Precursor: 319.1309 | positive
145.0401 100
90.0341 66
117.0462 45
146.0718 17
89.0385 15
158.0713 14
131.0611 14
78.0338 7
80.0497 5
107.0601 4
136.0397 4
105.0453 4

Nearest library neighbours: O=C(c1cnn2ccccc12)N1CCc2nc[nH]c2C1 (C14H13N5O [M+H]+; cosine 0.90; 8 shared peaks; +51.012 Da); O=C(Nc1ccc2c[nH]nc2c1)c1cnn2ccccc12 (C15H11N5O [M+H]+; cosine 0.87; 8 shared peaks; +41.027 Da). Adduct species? [M+H]+. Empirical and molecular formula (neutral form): C17H14N6O. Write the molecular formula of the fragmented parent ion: C17H15N6O+. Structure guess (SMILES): O=C(NCc1ccnc(-n2cccn2)c1)c1n[nH]c2ccccc12. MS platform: Bruker timsTOF Pro 2. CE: 60 eV. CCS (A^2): 177.5.
